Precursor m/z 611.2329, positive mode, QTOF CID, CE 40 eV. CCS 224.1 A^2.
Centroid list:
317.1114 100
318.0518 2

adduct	[2M+Na]+
formula	C14H18N2O5
fragments	317.1114 C14H18N2NaO5+
